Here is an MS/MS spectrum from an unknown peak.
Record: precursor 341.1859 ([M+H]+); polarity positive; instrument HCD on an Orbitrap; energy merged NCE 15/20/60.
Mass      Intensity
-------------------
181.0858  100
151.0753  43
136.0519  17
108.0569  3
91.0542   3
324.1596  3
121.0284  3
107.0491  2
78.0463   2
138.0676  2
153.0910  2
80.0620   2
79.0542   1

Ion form [M+H]+; neutral M computed as 341.1859 - 1.0073 = 340.1786.
Got 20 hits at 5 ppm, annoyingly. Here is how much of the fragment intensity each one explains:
C20H24N2O3 -0.2 ppm, 100%
C18H26F2N2S +0.4 ppm, 60%
C15H27F3N2OS -2.9 ppm, 61%
C17H25FN2O4 -3.6 ppm, 98%
C17H31ClF2S -4.9 ppm, 56%
Rather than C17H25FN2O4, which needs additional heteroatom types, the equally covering C20H24N2O3 is selected (-0.2 ppm, RDBE 10).
Can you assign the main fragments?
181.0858 C10H13O3+, loss of C10H12N2
151.0753 C9H11O2+, loss of C11H14N2O
136.0519 C8H8O2+, loss of C12H17N2O
108.0569 C7H8O+, loss of C13H17N2O2
Likely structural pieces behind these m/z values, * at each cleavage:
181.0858 *Cc1cc(OC)c(OC)cc1OC
Annotation: COc1cc(OC)c(OC)cc1CNCCc1c[nH]c2ccccc12, C20H24N2O3
